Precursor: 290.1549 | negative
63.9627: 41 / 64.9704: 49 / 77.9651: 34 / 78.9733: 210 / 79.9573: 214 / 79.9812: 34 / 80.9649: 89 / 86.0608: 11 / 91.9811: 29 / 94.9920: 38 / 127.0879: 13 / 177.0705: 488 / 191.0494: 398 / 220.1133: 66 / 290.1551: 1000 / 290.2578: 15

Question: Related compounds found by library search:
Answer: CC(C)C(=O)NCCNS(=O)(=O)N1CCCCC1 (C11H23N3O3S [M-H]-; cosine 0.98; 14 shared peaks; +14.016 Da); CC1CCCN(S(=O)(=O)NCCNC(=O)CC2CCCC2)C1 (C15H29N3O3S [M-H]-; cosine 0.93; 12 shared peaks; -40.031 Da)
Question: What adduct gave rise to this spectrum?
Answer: [M-H]-
Question: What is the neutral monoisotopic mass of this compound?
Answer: 291.1617
Question: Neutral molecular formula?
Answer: C12H25N3O3S
Question: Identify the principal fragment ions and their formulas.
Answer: 220.1133 C8H18N3O2S-; 191.0494 C6H11N2O3S-; 177.0705 C6H13N2O2S-; 79.9573 O3S-; 78.9733 HNO2S-
Question: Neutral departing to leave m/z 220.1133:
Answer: C4H6O
Question: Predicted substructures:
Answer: amide; sulfonamide
Question: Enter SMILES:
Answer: CC(C)C(=O)NCCNS(=O)(=O)N1CCCCCC1
Question: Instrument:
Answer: Bruker timsTOF Pro 2
Question: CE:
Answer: stepped 20/40/60 eV
Question: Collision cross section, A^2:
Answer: 171.3
